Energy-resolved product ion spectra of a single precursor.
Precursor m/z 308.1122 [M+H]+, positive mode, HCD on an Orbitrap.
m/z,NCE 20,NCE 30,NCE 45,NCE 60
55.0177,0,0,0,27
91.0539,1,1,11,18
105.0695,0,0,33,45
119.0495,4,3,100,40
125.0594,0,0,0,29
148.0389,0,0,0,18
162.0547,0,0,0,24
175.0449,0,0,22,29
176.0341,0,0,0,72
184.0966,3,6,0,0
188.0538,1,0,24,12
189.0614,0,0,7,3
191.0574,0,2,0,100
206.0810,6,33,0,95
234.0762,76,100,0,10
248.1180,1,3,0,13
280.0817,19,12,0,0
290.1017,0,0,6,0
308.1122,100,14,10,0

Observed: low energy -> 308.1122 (C15H18NO6+) base peak; high energy -> 191.0574 (C10H9NO3+) base peak.
Peak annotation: 280.0817 C13H14NO6+; 234.0762 C12H12NO4+; 206.0810 C11H12NO3+; 191.0574 C10H9NO3+; 125.0594 C7H9O2+; 91.0539 C7H7+; 55.0177 C3H3O+. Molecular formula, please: C15H17NO6. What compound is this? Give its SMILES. CCOC(=O)c1cc(-c2c(OC)cc(OC)cc2OC)no1.
